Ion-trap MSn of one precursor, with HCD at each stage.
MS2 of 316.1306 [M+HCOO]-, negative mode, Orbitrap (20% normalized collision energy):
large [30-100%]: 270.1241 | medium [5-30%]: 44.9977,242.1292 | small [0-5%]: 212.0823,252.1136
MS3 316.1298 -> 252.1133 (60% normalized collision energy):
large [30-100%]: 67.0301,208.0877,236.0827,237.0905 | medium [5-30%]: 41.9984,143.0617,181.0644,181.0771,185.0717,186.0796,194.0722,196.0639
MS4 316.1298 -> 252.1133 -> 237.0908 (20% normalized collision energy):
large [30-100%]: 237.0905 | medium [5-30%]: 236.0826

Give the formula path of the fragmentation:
C16H18N3O4- -(CH4O3)-> C15H14N3O- -(CH3)-> C14H11N3O-
formula	C15H17N3O2
smiles	OC1(C(=O)NC(C)c2ccc(-n3ccnc3)cc2)CC1
